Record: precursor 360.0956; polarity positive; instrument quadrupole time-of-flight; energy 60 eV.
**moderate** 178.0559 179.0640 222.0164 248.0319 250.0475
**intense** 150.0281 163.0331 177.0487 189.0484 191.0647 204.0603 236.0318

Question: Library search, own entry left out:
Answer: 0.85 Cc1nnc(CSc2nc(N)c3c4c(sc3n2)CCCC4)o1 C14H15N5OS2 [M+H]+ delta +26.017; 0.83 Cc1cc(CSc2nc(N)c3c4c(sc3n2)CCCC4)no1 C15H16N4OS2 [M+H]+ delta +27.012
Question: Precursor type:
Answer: [M+H]+
Question: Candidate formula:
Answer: C16H17N5OS2
Question: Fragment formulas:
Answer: 250.0475 C11H12N3S2+, 236.0318 C10H10N3S2+, 204.0603 C10H10N3S+, 191.0647 C10H11N2S+, 189.0484 C10H9N2S+
Question: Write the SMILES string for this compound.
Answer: Nc1nc(SCc2nnc(C3CC3)o2)nc2sc3c(c12)CCCC3
